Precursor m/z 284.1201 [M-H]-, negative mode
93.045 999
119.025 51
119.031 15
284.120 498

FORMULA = C16H16FN3O
SMILES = O=C(Nc1cccnc1)N1CCC(c2cccc(F)c2)C1
INSTRUMENT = Bruker timsTOF Pro 2
COLLISION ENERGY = 20/40/60 eV combined
CCS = 191.0
